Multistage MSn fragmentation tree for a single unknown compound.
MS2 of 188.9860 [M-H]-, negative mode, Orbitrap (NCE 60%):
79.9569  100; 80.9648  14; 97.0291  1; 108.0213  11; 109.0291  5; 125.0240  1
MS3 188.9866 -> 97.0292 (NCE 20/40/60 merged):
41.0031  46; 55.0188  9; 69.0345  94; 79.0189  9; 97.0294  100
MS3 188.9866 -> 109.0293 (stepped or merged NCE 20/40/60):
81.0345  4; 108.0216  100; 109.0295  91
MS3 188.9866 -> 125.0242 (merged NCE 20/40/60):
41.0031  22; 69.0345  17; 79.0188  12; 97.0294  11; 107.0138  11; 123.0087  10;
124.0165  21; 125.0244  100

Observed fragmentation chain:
C6H5O5S- -(O3S)-> C6H5O2-
Q: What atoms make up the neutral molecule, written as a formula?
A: C6H6O5S
Q: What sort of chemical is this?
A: Benzene and substituted derivatives / Benzenesulfonic acids and derivatives
Q: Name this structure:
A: 2,5-Dihydroxybenzenesulfonic Acid
Q: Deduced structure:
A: O=S(=O)(O)c1cc(O)ccc1O
